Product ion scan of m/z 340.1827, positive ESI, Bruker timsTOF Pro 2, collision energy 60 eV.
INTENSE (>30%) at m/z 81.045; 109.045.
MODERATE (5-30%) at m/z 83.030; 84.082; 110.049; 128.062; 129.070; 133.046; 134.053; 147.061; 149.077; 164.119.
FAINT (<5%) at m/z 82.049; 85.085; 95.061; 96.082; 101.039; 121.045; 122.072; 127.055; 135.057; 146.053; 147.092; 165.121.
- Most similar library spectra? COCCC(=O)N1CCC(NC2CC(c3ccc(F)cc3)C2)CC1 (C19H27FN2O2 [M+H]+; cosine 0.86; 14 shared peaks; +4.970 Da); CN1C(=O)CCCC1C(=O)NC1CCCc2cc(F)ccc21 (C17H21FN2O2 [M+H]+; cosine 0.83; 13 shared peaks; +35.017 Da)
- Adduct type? [M+H]+
- exact_mass_neutral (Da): 339.1747
- Possible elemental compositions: C20H22FN3O (+2.2 ppm), C10H23F2N9S (-3.2 ppm), C20H25N3S (-4.4 ppm); 32 CHNOPSFCl formulas within 10 ppm
- Which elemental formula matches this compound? C20H22FN3O
- Indicative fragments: 109.045 = fluorobenzyl, 84.082 = tetrahydropyridinium (piperidine type)
- Compute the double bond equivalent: 11
- Resolved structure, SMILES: O=C(C1CC(c2ccc(F)cc2)C1)N1CCCCC1c1ncccn1
